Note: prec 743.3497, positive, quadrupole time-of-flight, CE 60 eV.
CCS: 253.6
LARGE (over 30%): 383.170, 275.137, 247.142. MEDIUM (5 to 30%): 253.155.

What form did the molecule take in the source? [2M+Na]+. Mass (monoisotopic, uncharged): 360.1798. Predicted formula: C18H24N4O4. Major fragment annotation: 247.142 C12H20N2NaO2+. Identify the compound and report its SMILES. CCCNC(=O)C1CCCN(C(=O)CCc2nc(-c3ccoc3)no2)C1.
